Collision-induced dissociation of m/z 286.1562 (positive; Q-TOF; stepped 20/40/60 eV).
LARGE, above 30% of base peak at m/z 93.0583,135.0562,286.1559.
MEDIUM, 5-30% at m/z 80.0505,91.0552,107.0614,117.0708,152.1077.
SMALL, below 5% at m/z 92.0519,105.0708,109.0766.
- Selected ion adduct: [M+H]+
- Which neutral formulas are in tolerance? C8H21ClFN7O (+3.2 ppm), C16H19N3O2 (+4.2 ppm), C12H25ClFNO3 (-6.2 ppm), C9H16FN9O (+9.6 ppm); 22 CHNOPSFCl formulas within 10 ppm
- Which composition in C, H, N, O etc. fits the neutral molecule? C16H19N3O2
- List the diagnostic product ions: 91.0552 = benzyl/tropylium
- SMILES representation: O=C(NCc1ccncc1)NC(CO)Cc1ccccc1
